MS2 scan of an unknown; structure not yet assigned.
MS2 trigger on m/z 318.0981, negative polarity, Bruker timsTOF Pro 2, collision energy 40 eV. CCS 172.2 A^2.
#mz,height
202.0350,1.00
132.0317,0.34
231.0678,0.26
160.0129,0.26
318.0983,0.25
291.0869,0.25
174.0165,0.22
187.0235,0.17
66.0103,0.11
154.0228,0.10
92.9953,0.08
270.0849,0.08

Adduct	[M-H]-
Formula	C15H12F3N5
Smiles	FC(F)(F)c1cc(NCC2Cc3ccccc32)n2ncnc2n1
